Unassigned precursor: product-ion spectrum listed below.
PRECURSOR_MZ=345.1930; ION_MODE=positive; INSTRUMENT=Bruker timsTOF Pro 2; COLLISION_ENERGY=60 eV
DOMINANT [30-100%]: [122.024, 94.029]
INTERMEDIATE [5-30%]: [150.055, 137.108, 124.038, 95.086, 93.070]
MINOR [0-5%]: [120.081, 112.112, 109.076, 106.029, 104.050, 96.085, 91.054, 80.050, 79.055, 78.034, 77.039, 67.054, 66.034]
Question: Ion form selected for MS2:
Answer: [M+H]+
Question: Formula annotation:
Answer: C18H24N4O3
Question: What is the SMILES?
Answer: CCOc1ncccc1C(=O)NC1(c2noc(C)n2)CCCCCC1
Question: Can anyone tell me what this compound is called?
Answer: 2-ethoxy-N-[1-(5-methyl-1,2,4-oxadiazol-3-yl)cycloheptyl]pyridine-3-carboxamide
